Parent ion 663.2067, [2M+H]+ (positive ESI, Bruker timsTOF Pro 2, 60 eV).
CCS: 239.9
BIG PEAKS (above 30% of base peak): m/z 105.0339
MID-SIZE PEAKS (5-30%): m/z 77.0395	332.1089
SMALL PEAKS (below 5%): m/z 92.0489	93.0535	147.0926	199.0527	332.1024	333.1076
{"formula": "C16H17N3O3S", "diagnostic_ions": "105.0339 = benzoyl; 77.0395 = phenyl", "smiles": "O=C(c1ccccc1)N1CC(S(=O)(=O)NCc2cccnc2)C1", "name": "1-benzoyl-N-[(pyridin-3-yl)methyl]azetidine-3-sulfonamide"}
